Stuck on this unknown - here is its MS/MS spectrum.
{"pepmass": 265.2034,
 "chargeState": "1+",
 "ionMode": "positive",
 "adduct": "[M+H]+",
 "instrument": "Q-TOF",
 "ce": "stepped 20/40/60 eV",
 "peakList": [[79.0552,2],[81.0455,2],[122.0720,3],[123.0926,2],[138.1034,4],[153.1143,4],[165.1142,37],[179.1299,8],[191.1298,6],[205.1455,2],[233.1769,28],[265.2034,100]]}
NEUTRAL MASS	264.1950
PRECURSOR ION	C14H25N4O+
FRAGMENTS	233.1769 C13H21N4+, 191.1298 C10H15N4+, 179.1299 C9H15N4+, 165.1142 C8H13N4+, 138.1034 C7H12N3+
NEUTRAL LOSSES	CH4O (methanol) to 233.1769
FORMULA	C14H24N4O
RDBE	5
GROUPS	methoxy; aniline nitrogen; piperidine
SMILES	CCc1nnc(N2CCC(OC)CC2C)nc1CC
